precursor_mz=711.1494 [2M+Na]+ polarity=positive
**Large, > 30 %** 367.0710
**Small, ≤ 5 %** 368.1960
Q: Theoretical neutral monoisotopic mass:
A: 344.0806
Q: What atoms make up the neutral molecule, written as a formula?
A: C15H15F3N2O2S
Q: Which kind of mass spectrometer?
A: Bruker timsTOF Pro 2
Q: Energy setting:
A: stepped 20/40/60 eV
Q: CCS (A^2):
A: 248.4
